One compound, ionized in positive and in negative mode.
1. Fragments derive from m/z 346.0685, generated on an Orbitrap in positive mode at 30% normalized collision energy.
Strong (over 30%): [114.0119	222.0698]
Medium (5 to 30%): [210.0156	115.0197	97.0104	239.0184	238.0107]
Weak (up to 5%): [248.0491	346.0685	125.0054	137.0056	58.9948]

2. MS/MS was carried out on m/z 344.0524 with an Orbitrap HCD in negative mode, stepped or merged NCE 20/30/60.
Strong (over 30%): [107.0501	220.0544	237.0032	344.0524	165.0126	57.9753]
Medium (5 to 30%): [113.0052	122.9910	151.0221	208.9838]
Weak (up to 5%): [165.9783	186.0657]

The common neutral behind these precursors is 345.0612 from 346.0685 as [M+H]+; 345.0597 from 344.0524 as [M-H]-.
FORMULA	C16H15N3O2S2
FRAGMENTS	from the [M-H]- precursor, 220.0544 C10H10N3OS-; 208.9838 C8H5N2OS2-; 122.9910 C6H3OS-; 113.0052 C3H3N3S-; 107.0501 C7H7O-
SMILES	Cc1ccc(OCc2nnc(NC(=O)Cc3cccs3)s2)cc1
NAME	N-{5-[(4-methylphenoxy)methyl]-1,3,4-thiadiazol-2-yl}-2-(2-thienyl)acetamide
